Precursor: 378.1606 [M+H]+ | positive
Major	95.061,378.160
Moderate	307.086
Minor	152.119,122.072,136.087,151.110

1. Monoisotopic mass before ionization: 377.1522
2. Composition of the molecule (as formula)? C17H23N5O3S
3. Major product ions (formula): 307.086 C13H15N4O3S+, 95.061 C5H7N2+
4. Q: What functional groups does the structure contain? amide, sulfonamide, pyrrolidine, imidazole
5. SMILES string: Cn1ccnc1CN(C1CC1)S(=O)(=O)c1c[nH]c(C(=O)N2CCCC2)c1
6. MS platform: Bruker timsTOF Pro 2
7. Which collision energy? stepped 20/40/60 eV
8. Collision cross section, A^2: 193.9
